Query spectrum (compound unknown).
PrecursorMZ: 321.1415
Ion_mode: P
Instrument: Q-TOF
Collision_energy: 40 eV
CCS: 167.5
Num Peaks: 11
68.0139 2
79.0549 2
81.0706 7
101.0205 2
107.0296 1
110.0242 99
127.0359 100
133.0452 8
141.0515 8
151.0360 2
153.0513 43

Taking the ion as [M+H]+, the neutral mass is 321.1415 - 1.0073 = 320.1342 Da.
Formula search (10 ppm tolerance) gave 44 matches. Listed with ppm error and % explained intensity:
C10H18F2N8S -0.3 ppm, 61%
C14H19F3N2O3 -1.7 ppm, 93%
C17H18F2N2O2 +1.8 ppm, 96%
C10H15F3N8O +6.7 ppm, 61%
C14H22F2N2O2S -8.7 ppm, 93%
Most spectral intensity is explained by C17H18F2N2O2; it sits at +1.8 ppm with RDBE 9.
Can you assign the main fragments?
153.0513 C9H7F2+, loss of C8H12N2O2
141.0515 C8H7F2+, loss of C9H12N2O2
133.0452 C9H6F+, loss of C8H13FN2O2
127.0359 C7H5F2+, loss of C10H14N2O2
110.0242 C5H4NO2+, loss of C12H15F2N
81.0706 C6H9+, loss of C11H10F2N2O2
Fragment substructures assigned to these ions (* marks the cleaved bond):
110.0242 *C(=O)c1ncoc1C
81.0706 *CC1(*)CCCC1
Solution: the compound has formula C17H18F2N2O2 and SMILES Cc1ocnc1C(=O)NCC1(c2cccc(F)c2F)CCCC1.
